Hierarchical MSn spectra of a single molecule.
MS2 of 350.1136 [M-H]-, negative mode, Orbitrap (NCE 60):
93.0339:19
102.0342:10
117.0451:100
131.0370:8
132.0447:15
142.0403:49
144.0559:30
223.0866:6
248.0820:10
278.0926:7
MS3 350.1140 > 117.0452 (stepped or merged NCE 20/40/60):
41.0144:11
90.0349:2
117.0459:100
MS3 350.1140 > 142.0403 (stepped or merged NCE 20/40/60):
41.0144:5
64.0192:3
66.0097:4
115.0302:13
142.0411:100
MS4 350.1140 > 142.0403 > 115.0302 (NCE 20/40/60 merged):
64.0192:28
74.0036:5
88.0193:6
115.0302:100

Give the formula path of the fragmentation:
C19H16N3O4- -(C11H12O4)-> C8H4N3- -(CHN)-> C7H3N2-
Formula	C19H17N3O4
Smiles	n1c(C(=O)OCC)nc(NCc2ccc3c(c2)OCO3)c2ccccc12
Name	ETHYL 4-{[(2H-1,3-BENZODIOXOL-5-YL)METHYL]AMINO}QUINAZOLINE-2-CARBOXYLATE
